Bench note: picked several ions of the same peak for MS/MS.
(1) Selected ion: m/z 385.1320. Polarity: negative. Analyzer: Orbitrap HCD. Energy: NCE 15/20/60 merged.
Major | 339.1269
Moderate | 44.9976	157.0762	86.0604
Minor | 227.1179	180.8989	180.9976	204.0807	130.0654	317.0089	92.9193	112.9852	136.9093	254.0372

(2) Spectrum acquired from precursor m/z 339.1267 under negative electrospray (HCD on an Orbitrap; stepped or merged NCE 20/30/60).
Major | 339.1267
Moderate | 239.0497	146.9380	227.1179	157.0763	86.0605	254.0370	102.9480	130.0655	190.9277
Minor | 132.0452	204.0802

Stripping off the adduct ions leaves 340.1338 from 385.1320 as [M+HCOO]-; 340.1340 from 339.1267 as [M-H]-.
- Formula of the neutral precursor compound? C20H21ClN2O
- Note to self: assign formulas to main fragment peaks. from the [M-H]- precursor, 227.1179 C14H15N2O-, 204.0802 C15H10N-, 157.0763 C10H9N2-, 130.0655 C9H8N-, 86.0605 C4H8NO-
- Which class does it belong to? Indoles and derivatives / Indoles
- Structure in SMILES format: CC(C)C(=O)NCC(c1ccccc1Cl)c1c[nH]c2ccccc12
- Annotated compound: N-[2-(2-chlorophenyl)-2-(1H-indol-3-yl)ethyl]-2-methylpropanamide
